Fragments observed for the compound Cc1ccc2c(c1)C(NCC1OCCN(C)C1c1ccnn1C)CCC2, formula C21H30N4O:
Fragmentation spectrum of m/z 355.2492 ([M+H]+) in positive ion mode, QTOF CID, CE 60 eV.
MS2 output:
small: [77.039 [C6H5+],79.054 [C6H7+],103.054 [C8H7+],112.075 [C6H10NO+],127.055 [C10H7+]]
medium: [91.054 [C7H7+],100.076 [C5H10NO+],115.055 [C9H7+],117.070 [C9H9+],128.062 [C10H8+],129.070 [C10H9+],143.086 [C11H11+]]
large: [105.070 [C8H9+],125.071 [C6H9N2O+],130.078 [C10H10+],145.102 [C11H13+]]
Collision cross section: 186.7
